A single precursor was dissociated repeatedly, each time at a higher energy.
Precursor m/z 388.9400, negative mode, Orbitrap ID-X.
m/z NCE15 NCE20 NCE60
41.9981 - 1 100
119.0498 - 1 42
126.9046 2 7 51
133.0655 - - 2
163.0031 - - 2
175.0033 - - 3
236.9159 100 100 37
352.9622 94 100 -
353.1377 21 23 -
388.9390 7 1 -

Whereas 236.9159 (C4H2IN2O2-) is the most intense fragment under gentle conditions, 41.9981 (CNO-) prevails under harsh ones.
Precursor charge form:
[M+Cl]-
Key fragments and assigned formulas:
236.9159 C4H2IN2O2-; 126.9046 I-; 41.9981 CNO-
Deduce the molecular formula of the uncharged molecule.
C9H11IN2O5
Chemotaxonomic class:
Pyrimidine 2-deoxyribonucleosides
Propose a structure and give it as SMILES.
O=c1[nH]c(=O)n(C2CC(O)C(CO)O2)cc1I
Proper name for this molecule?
idoxuridine
